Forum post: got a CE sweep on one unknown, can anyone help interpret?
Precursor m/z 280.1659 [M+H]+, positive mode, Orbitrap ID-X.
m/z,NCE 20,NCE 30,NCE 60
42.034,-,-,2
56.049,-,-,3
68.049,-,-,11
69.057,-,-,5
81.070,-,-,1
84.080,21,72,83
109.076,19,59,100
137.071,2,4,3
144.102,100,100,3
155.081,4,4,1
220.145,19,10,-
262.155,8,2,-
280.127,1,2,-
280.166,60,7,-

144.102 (C7H14NO2+) rules the low-energy spectrum, and 109.076 (C6H9N2+) rules the high-energy one.
Q: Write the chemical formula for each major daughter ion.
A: 220.145 C12H18N3O+, 144.102 C7H14NO2+, 109.076 C6H9N2+, 84.080 C5H10N+, 68.049 C4H6N+
Q: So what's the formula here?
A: C14H21N3O3
Q: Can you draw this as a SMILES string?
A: O=C(Cc1c(C)n[nH]c1C)N1CCCCC1CC(=O)O
